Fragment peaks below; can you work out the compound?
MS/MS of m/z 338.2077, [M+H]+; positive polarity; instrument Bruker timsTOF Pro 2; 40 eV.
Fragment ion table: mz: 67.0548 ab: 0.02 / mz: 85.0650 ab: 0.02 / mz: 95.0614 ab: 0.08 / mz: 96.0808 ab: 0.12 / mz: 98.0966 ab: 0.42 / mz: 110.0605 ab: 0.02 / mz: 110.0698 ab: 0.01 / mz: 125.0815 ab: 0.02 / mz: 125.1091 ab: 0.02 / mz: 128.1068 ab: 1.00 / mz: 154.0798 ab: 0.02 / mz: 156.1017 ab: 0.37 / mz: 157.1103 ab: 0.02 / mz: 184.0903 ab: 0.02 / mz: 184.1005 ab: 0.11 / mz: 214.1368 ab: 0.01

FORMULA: C17H27N3O4
SMILES: COC1CCCCN(CC(=O)N2CCC3(CC2)CNC(=O)C3)C1=O
